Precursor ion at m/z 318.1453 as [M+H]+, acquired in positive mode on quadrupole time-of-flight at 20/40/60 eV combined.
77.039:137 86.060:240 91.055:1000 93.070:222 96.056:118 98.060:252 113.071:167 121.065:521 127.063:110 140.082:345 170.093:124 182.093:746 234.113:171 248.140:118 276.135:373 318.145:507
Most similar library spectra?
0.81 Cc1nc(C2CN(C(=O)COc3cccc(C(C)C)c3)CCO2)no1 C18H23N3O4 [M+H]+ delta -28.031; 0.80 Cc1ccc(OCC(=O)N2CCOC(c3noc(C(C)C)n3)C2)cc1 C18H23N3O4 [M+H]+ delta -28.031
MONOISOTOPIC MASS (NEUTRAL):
317.1376
Candidate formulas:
C16H19N3O4 (+1.5 ppm), C14H24FN3S2 (-4.9 ppm), C12H15N9O2 (+9.9 ppm), C11H17F2N7O2 (-10.0 ppm); 42 CHNOPSFCl formulas within 10 ppm
Determine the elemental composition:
C16H19N3O4
Give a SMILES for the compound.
Cc1ccc(OCC(=O)N2CCOC(c3noc(C)n3)C2)cc1
